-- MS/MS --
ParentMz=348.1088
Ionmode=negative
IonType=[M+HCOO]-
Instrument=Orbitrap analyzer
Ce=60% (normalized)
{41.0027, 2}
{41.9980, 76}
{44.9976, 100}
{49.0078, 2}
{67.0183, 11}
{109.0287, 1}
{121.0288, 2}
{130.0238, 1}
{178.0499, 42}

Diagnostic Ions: 41.9980 = cyanate
Formula: C16H17NO5
Smiles: COC(=O)c1ccc(C(=O)NCCC(O)c2ccco2)cc1
